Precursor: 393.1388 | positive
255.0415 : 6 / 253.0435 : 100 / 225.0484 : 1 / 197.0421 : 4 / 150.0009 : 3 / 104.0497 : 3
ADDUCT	[M+H]+
FORMULA	C21H20N4O2S
SMILES	O=C1NCC2C1CCCN2C(=O)c1cn(-c2ccccc2)nc1-c1cccs1
INSTRUMENT	Bruker timsTOF Pro 2
COLLISION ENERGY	40 eV
CCS	198.1
